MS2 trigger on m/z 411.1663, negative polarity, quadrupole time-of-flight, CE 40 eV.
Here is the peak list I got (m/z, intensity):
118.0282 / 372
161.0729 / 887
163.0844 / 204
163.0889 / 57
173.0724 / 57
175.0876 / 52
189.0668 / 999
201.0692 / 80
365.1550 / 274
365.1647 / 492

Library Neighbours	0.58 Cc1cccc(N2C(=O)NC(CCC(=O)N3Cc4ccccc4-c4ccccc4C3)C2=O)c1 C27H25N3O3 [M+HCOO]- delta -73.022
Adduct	[M+HCOO]-
Candidate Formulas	C16H27FO8 (-2.5 ppm), C20H22N4O3 (-3.0 ppm), C18H21F3N4O (+3.7 ppm), C9H25ClF2N8O3 (-6.9 ppm), C11H18F4N10 (+7.9 ppm); 67 CHNOPSFCl formulas within 10 ppm
Formula	C20H22N4O3
Fragments	365.1647 C20H21N4O3-; 189.0668 C10H9N2O2-; 161.0729 C9H9N2O-
Neutral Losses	CH2O2 (formic acid from the adduct) to 365.1647
Smiles	CCNC(=O)c1cccc(NC(=O)Cn2c(=O)n(CC)c3ccccc32)c1
